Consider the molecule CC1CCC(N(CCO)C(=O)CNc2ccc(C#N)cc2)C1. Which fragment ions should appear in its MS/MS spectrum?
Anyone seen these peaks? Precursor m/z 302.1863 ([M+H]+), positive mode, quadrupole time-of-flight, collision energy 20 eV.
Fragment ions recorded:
126.129:5 131.061:46 144.139:100 202.098:5 220.109:15 284.176:4 302.187:20
